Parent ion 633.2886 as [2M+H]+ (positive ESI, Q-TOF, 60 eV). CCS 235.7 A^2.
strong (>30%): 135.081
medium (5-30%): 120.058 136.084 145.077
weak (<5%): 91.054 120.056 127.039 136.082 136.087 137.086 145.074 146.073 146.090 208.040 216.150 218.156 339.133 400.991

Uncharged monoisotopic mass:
316.1399
Ion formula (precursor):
C30H39F6N4O4+
Characteristic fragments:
91.054 = benzyl/tropylium
Q: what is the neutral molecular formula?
C15H19F3N2O2
What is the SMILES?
N(Cc1ccc(C)c(OC)c1)C1CCN(CC(F)(F)F)C1=O
